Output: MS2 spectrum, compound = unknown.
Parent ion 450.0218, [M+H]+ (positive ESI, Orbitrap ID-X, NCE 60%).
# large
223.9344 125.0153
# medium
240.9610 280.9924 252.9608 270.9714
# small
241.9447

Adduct [M+H]+ -> M = 450.0218 - 1.0073 = 449.0145 Da
Allowing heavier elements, C19H17BrClN3O3 fits at +0.8 ppm (RDBE 12).
Here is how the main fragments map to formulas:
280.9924 C11H10BrN2O2+, loss of C8H8ClNO
252.9608 C9H6BrN2O2+, loss of C10H12ClNO
240.9610 C8H6BrN2O2+, loss of C11H12ClNO
223.9344 C8H3BrNO2+, loss of C11H15ClN2O
125.0153 C7H6Cl+, loss of C12H12BrN3O3; chlorobenzyl
Rough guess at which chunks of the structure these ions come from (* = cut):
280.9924 *CCCn1c(=O)[nH]c2ccc(Br)cc2c1=O
252.9608 *Cn1c(=O)[nH]c2ccc(Br)cc2c1=O
240.9610 *n1c(=O)[nH]c2ccc(Br)cc2c1=O
125.0153 *Cc1cccc(Cl)c1
We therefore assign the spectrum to O=C(CCCn1c(=O)[nH]c2ccc(Br)cc2c1=O)NCc1cccc(Cl)c1, a compound of formula C19H17BrClN3O3.
